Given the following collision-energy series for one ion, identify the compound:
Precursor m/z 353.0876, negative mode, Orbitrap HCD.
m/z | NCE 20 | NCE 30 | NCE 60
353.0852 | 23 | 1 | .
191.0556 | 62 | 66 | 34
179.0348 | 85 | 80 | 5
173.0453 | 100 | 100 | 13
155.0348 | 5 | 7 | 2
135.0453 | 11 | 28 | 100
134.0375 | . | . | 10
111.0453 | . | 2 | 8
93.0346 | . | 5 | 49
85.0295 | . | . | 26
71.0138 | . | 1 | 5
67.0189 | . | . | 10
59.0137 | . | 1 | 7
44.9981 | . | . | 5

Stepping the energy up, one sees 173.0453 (C7H9O5-) lose its lead to 135.0453 (C8H7O2-).
Ionized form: [M-H]-. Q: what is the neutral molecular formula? C16H18O9. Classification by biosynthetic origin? Shikimates and Phenylpropanoids > Phenylpropanoids (C6-C3) > Cinnamic acids and derivatives. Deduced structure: O=C(C=Cc1ccc(O)c(O)c1)OC1C(O)CC(O)(C(=O)O)CC1O. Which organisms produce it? Prunus domestica, Morus alba and 24 more.
